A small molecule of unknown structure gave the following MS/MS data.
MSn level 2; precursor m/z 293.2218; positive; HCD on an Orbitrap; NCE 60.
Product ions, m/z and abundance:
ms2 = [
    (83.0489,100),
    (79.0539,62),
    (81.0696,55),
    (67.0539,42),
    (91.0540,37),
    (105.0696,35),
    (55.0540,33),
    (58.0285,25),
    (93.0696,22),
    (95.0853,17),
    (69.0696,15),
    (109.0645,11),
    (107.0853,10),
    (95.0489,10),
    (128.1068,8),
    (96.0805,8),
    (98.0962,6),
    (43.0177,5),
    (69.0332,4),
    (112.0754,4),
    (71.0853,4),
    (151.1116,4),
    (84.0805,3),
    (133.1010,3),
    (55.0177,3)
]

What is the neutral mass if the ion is [M+H]+? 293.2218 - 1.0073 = 292.2145 Da.
Note: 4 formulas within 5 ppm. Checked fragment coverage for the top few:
C12H29ClN6 +1.0 ppm, 12%
C17H28N2O2 -1.9 ppm, 100%
C10H25FN8O +3.4 ppm, 63%
C10H28N8S -4.2 ppm, 35%
The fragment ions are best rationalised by C17H28N2O2 (delta -1.9 ppm, RDBE 5).
Here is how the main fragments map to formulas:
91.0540 C7H7+, loss of C10H22N2O2
83.0489 C5H7O+, loss of C12H22N2O
81.0696 C6H9+, loss of C11H20N2O2
79.0539 C6H7+, loss of C11H22N2O2
67.0539 C5H7+, loss of C12H22N2O2
Structure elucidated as CNC(=O)C1CCCC1NC1C2CCOC2C12CCCC2; its formula is C17H28N2O2.
